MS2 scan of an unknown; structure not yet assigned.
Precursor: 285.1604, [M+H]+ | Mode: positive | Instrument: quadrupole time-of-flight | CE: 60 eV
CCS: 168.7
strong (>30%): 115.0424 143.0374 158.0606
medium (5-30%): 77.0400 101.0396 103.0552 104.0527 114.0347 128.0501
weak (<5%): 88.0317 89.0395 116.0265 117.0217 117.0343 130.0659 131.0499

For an [M+H]+ ion, the uncharged species has mass 285.1604 - 1.0073 = 284.1531 Da.
Within 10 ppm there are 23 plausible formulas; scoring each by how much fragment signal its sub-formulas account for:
C9H22ClFN6O +1.3 ppm, 46%
C17H20N2O2 +2.3 ppm, 95%
C7H18F2N8O2 +3.7 ppm, 59%
C9H24N4O4S +4.6 ppm, 43%
C10H17FN8O +7.7 ppm, 50%
Record: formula C17H20N2O2; mass accuracy +2.3 ppm; RDBE 9; chosen by fragment support.
Key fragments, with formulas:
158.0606 C10H8NO+, loss of C7H13NO
143.0374 C9H5NO+, loss of C8H16NO
130.0659 C9H8N+, loss of C8H13NO2
128.0501 C9H6N+, loss of C8H15NO2
115.0424 C8H5N+, loss of C9H16NO2
114.0347 C8H4N+, loss of C9H17NO2
77.0400 C6H5+, loss of C11H16N2O2; phenyl
Substructures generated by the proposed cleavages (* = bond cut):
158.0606 *c1ccc2cc(OC)ccc2n1
143.0374 *Oc1ccc2nc(*)ccc2c1
130.0659 *c1ccc2nc(*)ccc2c1
128.0501 *c1ccc2nc(*)ccc2c1
Solution: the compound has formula C17H20N2O2 and SMILES COc1ccc2nc(C(=O)N3CCCC(C)C3)ccc2c1.
